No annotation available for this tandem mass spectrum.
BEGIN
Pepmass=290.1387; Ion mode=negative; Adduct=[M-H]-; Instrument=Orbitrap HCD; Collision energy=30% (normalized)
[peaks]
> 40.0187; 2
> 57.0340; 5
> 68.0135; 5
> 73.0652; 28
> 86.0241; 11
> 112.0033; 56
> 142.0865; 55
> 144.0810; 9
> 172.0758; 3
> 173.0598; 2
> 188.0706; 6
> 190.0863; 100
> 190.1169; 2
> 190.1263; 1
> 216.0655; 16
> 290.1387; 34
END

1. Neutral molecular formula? C16H21NO4
2. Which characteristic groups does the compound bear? carboxylic acid, carbamate, benzene ring, pyrrolidine
3. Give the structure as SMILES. CC(C)(C)OC(=O)N1CC(c2ccccc2)CC1C(=O)O
